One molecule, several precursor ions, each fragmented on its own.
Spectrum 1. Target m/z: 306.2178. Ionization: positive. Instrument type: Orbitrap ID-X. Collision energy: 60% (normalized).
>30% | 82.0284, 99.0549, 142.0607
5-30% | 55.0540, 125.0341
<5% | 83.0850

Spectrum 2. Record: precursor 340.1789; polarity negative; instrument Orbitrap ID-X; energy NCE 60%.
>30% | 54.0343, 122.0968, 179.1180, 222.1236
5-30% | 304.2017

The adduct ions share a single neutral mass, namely 305.2105 from 306.2178 as [M+H]+; 305.2095 from 340.1789 as [M+Cl]-.
What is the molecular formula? C17H27N3O2. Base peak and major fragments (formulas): from the [M+Cl]- precursor, 304.2017 C17H26N3O2-; 222.1236 C11H16N3O2-; 179.1180 C10H15N2O-. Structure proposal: CNc1cc(=O)n(C2CCCCC2)c(=O)n1C1CCCCC1. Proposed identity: 1,3-dicyclohexyl-6-(methylamino)-2,4(1H,3H)-pyrimidinedione.
